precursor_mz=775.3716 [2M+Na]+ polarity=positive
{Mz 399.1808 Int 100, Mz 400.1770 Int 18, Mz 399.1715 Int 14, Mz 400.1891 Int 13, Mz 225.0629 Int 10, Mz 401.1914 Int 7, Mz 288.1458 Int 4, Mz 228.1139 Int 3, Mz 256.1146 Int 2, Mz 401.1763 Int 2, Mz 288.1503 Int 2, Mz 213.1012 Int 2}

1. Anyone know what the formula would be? C22H24N4O2
2. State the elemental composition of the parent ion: C44H48N8NaO4+
3. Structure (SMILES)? Cc1cccc(C)c1NC(=O)CN(C)C(=O)c1ccc(Cn2cccn2)cc1
4. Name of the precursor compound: N-(2,6-dimethylphenyl)-2-(N-methyl-1-{4-[(1H-pyrazol-1-yl)methyl]phenyl}formamido)acetamide
5. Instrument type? Bruker timsTOF Pro 2
6. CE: 60 eV
7. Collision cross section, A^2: 276.6
